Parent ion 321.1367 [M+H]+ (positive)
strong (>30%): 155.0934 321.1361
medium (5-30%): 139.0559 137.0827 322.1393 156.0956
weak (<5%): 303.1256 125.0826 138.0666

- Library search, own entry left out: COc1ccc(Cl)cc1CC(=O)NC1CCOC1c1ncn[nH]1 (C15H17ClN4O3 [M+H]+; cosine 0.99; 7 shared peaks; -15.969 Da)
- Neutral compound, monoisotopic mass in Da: 320.1285
- Possible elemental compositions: C15H17FN4O3 (+3.0 ppm), C10H18ClFN8O (+5.7 ppm), C18H24OS2 (+8.0 ppm); 50 CHNOPSFCl formulas within 10 ppm
- Proposed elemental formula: C15H17FN4O3
- Precursor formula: C15H18FN4O3+
- Neutral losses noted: H2O (water) to 303.1256
- Tentative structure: COc1ccc(F)cc1CC(=O)NC1CCOC1c1ncn[nH]1
- Instrument: Bruker timsTOF Pro 2
- Which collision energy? 20 eV
